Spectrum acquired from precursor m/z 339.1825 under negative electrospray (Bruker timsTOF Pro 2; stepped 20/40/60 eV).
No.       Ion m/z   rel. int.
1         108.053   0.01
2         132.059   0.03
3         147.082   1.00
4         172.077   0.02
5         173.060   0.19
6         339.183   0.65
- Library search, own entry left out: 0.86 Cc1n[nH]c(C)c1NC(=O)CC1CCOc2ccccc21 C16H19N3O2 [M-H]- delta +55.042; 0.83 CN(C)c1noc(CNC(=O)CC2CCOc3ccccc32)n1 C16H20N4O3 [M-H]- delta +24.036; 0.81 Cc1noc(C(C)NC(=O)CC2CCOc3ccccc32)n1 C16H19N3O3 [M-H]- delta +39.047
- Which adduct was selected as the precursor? [M-H]-
- Formula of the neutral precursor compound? C19H24N4O2
- Write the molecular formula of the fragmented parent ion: C19H23N4O2-
- Exercise: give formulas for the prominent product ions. 173.060 C11H9O2-; 147.082 C10H11O-
- Any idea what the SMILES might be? c12ccccc1OCCC2CC(=O)NCc1nnc(C2CCC2)n1C
